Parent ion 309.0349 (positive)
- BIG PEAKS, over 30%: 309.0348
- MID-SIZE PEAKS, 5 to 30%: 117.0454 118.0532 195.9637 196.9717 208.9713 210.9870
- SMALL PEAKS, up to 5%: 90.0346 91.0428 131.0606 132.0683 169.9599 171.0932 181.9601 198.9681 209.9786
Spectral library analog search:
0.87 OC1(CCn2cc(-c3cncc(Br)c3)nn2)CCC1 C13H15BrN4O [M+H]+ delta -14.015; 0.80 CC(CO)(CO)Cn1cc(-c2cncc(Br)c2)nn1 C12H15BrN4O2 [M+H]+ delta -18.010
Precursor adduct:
[M+H]+
Q: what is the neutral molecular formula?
C12H13BrN4O
Interpreted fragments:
118.0532 C7H6N2+, 117.0454 C7H5N2+
Proposed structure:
Brc1cncc(-c2cn(CC3CCOC3)nn2)c1
Which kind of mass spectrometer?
Bruker timsTOF Pro 2
Which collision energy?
20/40/60 eV combined
Collision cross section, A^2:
167.3
